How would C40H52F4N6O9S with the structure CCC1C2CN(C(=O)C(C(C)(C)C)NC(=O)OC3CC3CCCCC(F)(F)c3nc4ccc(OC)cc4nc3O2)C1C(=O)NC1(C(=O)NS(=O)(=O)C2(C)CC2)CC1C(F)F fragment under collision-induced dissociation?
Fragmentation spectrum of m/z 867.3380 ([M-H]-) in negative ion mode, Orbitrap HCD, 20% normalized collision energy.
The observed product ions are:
peak_mz, relative abundance, Ion
79.9808, 0.025, H2NO2S-
134.0274, 1.000, 
337.1355, 0.276, 
867.3350, 0.053, C40H51F4N6O9S-
